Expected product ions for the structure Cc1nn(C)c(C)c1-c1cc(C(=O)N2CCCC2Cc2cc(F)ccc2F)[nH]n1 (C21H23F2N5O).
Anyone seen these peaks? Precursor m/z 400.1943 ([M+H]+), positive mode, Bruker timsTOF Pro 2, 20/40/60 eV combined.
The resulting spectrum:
Mass = 77.038; 79.054; 106.066; 118.065; 131.062; 132.068; 146.084; 147.092; 148.089; 175.088; 198.109; 203.094; 400.196
abundance = 4; 3; 5; 2; 7; 12; 4; 23; 9; 6; 8; 100; 88
ion = C6H5+; -; -; -; -; -; -; -; -; -; C11H14F2N+; C10H11N4O+; C21H24F2N5O+
Collision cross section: 200.2
